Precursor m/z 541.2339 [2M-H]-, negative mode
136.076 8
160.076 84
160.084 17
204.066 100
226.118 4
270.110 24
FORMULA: C16H17NO3
PRECURSOR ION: C32H33N2O6-
FRAGMENTS: 204.066 C11H10NO3-; 160.076 C10H10NO-; 136.076 C8H10NO-
SMILES: C(=O)(O)c1cccc(CNC(=O)C2CC3C=CC2C3)c1
INSTRUMENT: Bruker timsTOF Pro 2
COLLISION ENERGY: 60 eV
CCS: 232.9
